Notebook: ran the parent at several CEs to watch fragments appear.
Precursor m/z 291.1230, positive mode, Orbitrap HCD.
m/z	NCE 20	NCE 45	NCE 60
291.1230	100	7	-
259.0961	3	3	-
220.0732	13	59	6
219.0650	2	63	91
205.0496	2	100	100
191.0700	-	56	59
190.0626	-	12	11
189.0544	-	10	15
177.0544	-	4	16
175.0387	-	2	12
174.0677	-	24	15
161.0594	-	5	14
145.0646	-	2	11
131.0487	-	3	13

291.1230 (C16H19O5+) dominates at low energy and 205.0496 (C11H9O4+) at high energy.
Question: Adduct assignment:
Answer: [M+H]+
Question: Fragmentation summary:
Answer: 220.0732 C12H12O4+, 219.0650 C12H11O4+, 205.0496 C11H9O4+, 191.0700 C11H11O3+, 190.0626 C11H10O3+, 189.0544 C11H9O3+, 177.0544 C10H9O3+, 175.0387 C10H7O3+
Question: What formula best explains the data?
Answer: C16H18O5
Question: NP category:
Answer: Shikimates and Phenylpropanoids > Coumarins > Simple coumarins
Question: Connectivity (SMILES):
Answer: C=C(C)C(O)Cc1c(OC)cc2oc(=O)ccc2c1OC
Question: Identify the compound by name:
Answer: (-)-Toddanol
